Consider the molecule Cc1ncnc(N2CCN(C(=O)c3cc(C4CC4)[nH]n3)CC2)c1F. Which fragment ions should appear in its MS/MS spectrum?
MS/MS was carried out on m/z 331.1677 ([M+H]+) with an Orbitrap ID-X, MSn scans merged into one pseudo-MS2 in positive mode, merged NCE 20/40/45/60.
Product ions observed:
S (above 30% of base peak): [135.0552, 153.0657, 154.0773, 53.0385, 77.0385, 197.1196, 53.0021]
M (5-30%): [204.1131, 95.0490, 127.0664, 331.1663, 51.0229, 128.0617, 105.0446, 80.0494, 67.0290]
